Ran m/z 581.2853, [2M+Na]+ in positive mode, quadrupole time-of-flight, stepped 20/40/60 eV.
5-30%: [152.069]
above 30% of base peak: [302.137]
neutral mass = 279.1471
formula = C15H21NO4
precursor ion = C30H42N2NaO8+
fragments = 302.137 C15H21NNaO4+; 152.069 C6H11NNaO2+
groups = carboxylic acid; amide; methoxy; benzene ring
smiles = O(C)CCN(CCC(=O)O)C(=O)c1cc(C)cc(C)c1
